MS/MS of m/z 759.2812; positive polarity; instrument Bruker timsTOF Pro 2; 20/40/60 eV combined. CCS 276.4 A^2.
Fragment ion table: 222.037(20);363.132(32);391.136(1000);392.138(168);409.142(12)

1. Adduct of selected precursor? [2M+Na]+
2. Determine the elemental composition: C17H19F3N4O2
3. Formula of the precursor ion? C34H38F6N8NaO4+
4. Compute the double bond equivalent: 9
